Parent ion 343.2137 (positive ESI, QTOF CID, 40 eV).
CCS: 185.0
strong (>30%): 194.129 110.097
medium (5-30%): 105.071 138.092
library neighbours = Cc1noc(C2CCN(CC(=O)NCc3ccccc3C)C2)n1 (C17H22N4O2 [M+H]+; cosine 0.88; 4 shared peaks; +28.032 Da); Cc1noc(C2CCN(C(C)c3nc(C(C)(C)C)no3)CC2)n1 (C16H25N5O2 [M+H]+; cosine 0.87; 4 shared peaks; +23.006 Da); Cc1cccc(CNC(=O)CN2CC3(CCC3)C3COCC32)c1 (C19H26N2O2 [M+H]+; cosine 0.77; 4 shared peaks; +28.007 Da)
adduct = [M+H]+
candidate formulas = C19H26N4O2 (+2.5 ppm), C11H30N6O4S (+4.4 ppm), C17H25F3N4 (+9.6 ppm); 33 CHNOPSFCl formulas within 10 ppm
formula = C19H26N4O2
fragments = 194.129 C10H16N3O+, 138.092 C8H12NO+, 110.097 C7H12N+, 105.071 C8H9+
smiles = N(C(=O)C(C)N1CCCC(c2nc(C)no2)C1)C(C)c1ccccc1
